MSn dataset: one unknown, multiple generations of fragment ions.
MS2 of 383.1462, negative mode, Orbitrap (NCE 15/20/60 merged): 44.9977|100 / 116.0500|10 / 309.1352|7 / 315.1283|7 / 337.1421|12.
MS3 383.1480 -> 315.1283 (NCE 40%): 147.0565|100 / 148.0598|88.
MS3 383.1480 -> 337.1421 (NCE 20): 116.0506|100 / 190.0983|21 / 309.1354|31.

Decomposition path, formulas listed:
C18H19N6O4- -(CH2O2)-> C17H17N6O2-
Adduct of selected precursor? [M+HCOO]-. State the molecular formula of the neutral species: C17H18N6O2. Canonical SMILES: c1ccc(-n2cc(C(=O)Nc3cnn(CC4CCCO4)c3)nn2)cc1.
